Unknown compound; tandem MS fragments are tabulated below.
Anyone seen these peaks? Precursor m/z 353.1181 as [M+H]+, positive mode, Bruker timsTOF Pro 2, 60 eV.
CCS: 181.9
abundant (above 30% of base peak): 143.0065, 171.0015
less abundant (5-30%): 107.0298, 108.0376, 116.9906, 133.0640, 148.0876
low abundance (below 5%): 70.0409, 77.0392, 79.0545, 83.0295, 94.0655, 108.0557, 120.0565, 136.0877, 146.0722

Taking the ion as [M+H]+, the neutral mass is 353.1181 - 1.0073 = 352.1108 Da.
Accurate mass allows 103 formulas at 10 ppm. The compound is C16H18ClFN4O2 (+1.7 ppm, 9 rings plus double bonds).
Explaining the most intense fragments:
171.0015 C8H5ClFO+, loss of C8H14N4O
143.0065 C7H5ClF+, loss of C9H14N4O2
108.0376 C7H5F+, loss of C9H14ClN4O2
107.0298 C7H4F+, loss of C9H15ClN4O2
79.0545 C6H7+, loss of C10H12ClFN4O2
Fragment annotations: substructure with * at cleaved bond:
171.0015 *C(=O)c1cc(C)c(F)cc1Cl
143.0065 *c1cc(C)c(F)cc1Cl
108.0376 *c1cc(C)c(F)cc1*
107.0298 *c1cc(C)c(F)cc1*
The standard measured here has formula C16H18ClFN4O2 and structure c1(Cl)cc(F)c(C)cc1C(=O)NCC1CC(c2nnc[nH]2)CC1O.
